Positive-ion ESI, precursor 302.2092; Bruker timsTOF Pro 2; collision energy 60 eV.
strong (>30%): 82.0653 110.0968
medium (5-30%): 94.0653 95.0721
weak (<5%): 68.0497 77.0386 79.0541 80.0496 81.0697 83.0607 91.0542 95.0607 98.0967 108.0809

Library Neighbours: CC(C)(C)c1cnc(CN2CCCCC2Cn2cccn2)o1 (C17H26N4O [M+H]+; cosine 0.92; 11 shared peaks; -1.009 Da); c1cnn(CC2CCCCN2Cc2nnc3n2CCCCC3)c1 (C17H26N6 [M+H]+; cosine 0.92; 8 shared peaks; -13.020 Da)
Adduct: [M+H]+
Candidate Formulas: C15H23N7 (+1.4 ppm), C14H27F4NO (-3.2 ppm), C19H27NO2 (-7.5 ppm), C12H27N7S (-9.8 ppm); 9 CHNOPSFCl formulas within 10 ppm
Formula: C15H23N7
Fragments: 110.0968 C7H12N+; 95.0721 C6H9N+; 95.0607 C5H7N2+; 94.0653 C6H8N+; 82.0653 C5H8N+; 81.0697 C6H9+; 79.0541 C6H7+; 77.0386 C6H5+
Rdbe: 8
Smiles: Cc1cnn(CC2CCCCN2Cc2nnnn2C2CC2)c1
